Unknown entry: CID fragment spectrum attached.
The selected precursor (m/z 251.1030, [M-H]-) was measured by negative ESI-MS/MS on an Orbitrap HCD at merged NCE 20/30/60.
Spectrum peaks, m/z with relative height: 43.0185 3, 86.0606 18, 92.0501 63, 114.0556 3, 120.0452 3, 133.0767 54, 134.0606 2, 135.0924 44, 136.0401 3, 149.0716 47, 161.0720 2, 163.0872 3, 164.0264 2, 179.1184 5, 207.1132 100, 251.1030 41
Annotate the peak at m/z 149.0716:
C8H9N2O-
Which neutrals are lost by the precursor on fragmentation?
CO2 (carbon dioxide) to 207.1132
What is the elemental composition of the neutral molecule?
C12H16N2O4
Give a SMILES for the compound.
C(=O)(O)c1ccc(C(=O)N(C)CC(C)O)nc1C
